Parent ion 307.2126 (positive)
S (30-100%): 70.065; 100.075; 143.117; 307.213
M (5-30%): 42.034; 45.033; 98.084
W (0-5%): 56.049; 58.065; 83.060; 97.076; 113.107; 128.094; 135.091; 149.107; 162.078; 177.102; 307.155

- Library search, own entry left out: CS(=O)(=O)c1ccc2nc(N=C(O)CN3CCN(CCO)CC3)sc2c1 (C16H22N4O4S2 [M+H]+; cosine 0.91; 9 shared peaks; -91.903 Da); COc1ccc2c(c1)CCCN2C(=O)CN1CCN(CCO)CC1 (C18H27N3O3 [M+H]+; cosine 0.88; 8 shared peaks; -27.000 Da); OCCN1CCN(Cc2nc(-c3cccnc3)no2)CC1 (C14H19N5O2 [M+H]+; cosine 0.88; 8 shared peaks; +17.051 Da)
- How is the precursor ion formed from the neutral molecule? [M+H]+
- Formulas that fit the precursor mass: C16H34OS2 (+0.7 ppm), C16H26N4O2 (-0.8 ppm), C15H30O6 (+3.5 ppm), C9H23FN10O (+4.2 ppm), C13H27FN4O3 (-4.6 ppm); 7 CHNOPSFCl formulas within 5 ppm
- Based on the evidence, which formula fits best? C16H26N4O2
- Ion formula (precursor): C16H27N4O2+
- Suggested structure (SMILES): CN(C)c1ccc(NC(=O)CN2CCN(CCO)CC2)cc1
- MS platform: Orbitrap ID-X, MSn scans merged into one pseudo-MS2
- Collision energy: merged NCE 20/30/40/60
